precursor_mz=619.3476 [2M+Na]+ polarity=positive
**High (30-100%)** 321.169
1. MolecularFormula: C17H22N4O
2. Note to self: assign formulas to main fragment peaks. 321.169 C17H22N4NaO+
3. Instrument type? Bruker timsTOF Pro 2
4. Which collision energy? 20 eV
5. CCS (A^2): 238.8
